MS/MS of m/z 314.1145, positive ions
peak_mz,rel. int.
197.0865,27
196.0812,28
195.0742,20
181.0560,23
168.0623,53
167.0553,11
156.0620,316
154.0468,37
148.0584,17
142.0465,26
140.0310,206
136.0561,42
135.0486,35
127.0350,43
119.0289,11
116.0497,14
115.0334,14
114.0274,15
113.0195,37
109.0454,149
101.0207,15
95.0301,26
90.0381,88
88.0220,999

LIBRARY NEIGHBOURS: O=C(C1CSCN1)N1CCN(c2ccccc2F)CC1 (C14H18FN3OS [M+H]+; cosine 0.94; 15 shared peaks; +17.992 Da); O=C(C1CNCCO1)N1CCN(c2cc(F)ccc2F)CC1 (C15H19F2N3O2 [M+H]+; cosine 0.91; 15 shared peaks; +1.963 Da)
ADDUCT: [M+H]+
CANDIDATE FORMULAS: C11H18F3N3O2S (+0.1 ppm), C14H17F2N3OS (+3.8 ppm), C11H21FNO6P (-5.8 ppm), C16H18ClF2NO (+8.7 ppm); 45 CHNOPSFCl formulas within 10 ppm
FORMULA: C14H17F2N3OS
FRAGMENTS: 156.0620 C8H8F2N+; 140.0310 C7H4F2N+; 88.0220 C3H6NS+
SMILES: O=C(C1CSCN1)N1CCN(c2cc(F)ccc2F)CC1
INSTRUMENT: Bruker timsTOF Pro 2
COLLISION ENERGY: 60 eV
CCS: 176.8
